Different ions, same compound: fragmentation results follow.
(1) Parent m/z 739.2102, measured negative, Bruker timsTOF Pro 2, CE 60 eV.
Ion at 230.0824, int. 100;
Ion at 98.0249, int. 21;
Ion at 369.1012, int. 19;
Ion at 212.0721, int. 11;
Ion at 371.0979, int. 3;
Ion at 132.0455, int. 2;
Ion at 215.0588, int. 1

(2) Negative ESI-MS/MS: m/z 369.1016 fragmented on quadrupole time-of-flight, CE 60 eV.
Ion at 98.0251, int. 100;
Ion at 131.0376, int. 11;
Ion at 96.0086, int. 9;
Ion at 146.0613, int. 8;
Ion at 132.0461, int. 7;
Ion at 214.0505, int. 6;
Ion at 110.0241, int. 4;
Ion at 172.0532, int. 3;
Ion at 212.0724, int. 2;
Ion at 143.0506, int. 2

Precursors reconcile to 370.1087 from 739.2102 as [2M-H]-, 370.1089 from 369.1016 as [M-H]-.
Q: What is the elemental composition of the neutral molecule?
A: C20H19ClN2O3
Q: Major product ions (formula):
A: from the [M-H]- precursor, 214.0505 C12H8NO3-, 146.0613 C9H8NO-, 132.0461 C8H6NO-, 98.0251 C4H4NO2-, 96.0086 C4H2NO2-
Q: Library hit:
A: 1-(2-chlorophenyl)-4-(5-hydroxy-1,2,3,4-tetrahydroisoquinoline-2-carbonyl)pyrrolidin-2-one
Q: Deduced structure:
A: O=C(C1CC(=O)N(c2ccccc2Cl)C1)N1CCc2c(O)cccc2C1
